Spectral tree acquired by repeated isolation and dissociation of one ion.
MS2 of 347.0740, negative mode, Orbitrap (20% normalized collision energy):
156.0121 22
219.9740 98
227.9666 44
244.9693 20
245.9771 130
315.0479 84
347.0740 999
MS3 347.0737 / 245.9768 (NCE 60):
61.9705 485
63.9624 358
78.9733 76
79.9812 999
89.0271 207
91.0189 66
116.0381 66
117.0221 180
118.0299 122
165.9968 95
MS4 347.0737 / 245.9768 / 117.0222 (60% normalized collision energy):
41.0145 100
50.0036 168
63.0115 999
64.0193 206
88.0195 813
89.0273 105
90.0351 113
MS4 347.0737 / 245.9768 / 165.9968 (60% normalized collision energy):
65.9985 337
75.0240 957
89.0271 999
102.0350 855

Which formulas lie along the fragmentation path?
C13H19N2O5S2-, minus C6H13O gives C7H6N2O4S2-, minus H2NO2S gives C7H4NO2S-
Question: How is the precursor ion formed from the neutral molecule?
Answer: [M-H]-
Question: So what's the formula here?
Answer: C13H20N2O5S2
Question: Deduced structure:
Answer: COC1CC(NS(=O)(=O)c2cccc(S(N)(=O)=O)c2)C1(C)C
